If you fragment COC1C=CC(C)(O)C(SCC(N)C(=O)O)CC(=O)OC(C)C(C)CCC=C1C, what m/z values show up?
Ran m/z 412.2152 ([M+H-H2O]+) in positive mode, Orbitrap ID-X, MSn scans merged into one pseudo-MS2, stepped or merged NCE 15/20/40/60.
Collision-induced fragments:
strong (>30%): 119.086 217.159 259.169 [C17H23O2+] 291.196 [C18H27O3+] 380.189 [C20H30NO4S+]
medium (5-30%): 55.054 105.070 145.101 157.101 199.148 213.164 412.215 [C21H34NO5S+]
